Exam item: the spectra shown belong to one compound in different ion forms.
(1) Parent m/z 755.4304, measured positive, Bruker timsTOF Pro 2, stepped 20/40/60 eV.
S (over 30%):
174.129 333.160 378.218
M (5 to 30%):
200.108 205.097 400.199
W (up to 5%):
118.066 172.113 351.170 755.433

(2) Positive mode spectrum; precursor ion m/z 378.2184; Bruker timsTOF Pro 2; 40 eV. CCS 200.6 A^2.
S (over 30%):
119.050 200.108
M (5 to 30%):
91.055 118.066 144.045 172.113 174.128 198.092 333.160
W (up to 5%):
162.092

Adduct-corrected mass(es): 377.2116 from 755.4304 as [2M+H]+; 377.2111 from 378.2184 as [M+H]+.
formula	C23H27N3O2
fragments	from the [2M+H]+ precursor, 378.218 C23H28N3O2+; 333.160 C21H21N2O2+; 205.097 C11H13N2O2+; 200.108 C13H14NO+; 174.129 C12H16N+
smiles	CCNC(=O)c1cccc(CNC(=O)c2cn(CC(C)C)c3ccccc23)c1
